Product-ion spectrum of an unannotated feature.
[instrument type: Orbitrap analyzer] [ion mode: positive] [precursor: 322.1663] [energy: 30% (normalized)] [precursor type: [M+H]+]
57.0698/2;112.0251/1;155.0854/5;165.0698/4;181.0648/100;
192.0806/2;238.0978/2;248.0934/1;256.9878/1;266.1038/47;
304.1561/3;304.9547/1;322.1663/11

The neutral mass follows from [M+H]+ as 322.1663 - 1.0073 = 321.1590 Da.
My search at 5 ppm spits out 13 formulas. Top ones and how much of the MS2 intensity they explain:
C18H19N5O +0.2 ppm, 99%
C10H20F5N5O +0.7 ppm, 34%
C10H21ClFN9 -0.7 ppm, 92%
C18H27NS2 +1.7 ppm, 32%
C10H23N7O3S +2.2 ppm, 99%
Tied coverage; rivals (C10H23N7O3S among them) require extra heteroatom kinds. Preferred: C18H19N5O, +0.2 ppm, RDBE 12.
Working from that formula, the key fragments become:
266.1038 C14H12N5O+, loss of butene (C4H8)
181.0648 C13H9O+, loss of C5H11N5
165.0698 C13H9+, loss of C5H11N5O
155.0854 C12H11+, loss of C6H9N5O
Parts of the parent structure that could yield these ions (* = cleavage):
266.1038 *n1nnc(NC(=O)c2ccc(-c3ccccc3)cc2)n1
181.0648 *C(=O)c1ccc(-c2ccccc2)cc1
155.0854 *c1ccc(-c2ccccc2)cc1
Spectrum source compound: CCCCn1nnc(NC(=O)c2ccc(-c3ccccc3)cc2)n1, C18H19N5O.
